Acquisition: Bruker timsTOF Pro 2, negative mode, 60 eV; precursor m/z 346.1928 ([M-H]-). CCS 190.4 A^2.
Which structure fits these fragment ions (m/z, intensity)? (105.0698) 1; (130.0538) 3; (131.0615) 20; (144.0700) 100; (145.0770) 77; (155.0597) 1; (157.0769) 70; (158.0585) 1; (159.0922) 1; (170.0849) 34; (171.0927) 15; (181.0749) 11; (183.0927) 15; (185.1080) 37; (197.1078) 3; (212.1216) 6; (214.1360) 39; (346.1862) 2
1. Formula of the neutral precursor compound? C22H25N3O
2. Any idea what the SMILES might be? Cc1ccc2[nH]c(C3CCCN(C(=O)c4c(C)cccc4C)C3)nc2c1
